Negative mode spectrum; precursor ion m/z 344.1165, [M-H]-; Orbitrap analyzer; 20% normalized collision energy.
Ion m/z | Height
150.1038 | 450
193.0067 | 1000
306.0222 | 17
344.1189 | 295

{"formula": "C18H20ClN3O2", "precursor_ion": "C18H19ClN3O2-", "fragments": "193.0067 C10H6ClO2-; 150.1038 C8H12N3-", "smiles": "O=C(Cc1cc(Cl)cc2c1OCC2)N1CCCC(c2ccn[nH]2)C1"}
